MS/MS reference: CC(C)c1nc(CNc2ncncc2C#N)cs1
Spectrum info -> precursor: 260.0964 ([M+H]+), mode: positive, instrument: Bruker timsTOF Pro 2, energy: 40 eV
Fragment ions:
70.0657(5); 70.9955(81); 98.0062(5); 107.0732(2); 140.0532(100)
